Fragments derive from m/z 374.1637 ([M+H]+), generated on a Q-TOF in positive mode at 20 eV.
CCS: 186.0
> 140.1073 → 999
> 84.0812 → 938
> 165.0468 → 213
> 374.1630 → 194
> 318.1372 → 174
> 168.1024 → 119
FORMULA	C20H24ClN3O2
DIAGNOSTIC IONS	84.0812 = tetrahydropyridinium (piperidine type)
SMILES	CCC(=O)N1CCCCC1c1nc(C2(c3cccc(Cl)c3)CCC2)no1
